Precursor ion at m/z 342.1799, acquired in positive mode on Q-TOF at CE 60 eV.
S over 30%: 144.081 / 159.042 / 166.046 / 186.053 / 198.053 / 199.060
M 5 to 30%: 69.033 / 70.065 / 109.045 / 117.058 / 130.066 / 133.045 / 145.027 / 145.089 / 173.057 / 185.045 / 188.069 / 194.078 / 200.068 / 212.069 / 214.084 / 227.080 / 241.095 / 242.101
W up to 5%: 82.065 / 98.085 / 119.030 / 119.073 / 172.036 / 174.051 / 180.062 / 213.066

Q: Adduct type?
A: [M+H]+
Q: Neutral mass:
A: 341.1715
Q: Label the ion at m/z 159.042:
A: C8H6F3+
Q: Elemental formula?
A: C17H22F3N3O
Q: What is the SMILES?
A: N(Cc1cc(C(F)(F)F)ccc1N1CCN(C)CC1)C(=O)C1CC1
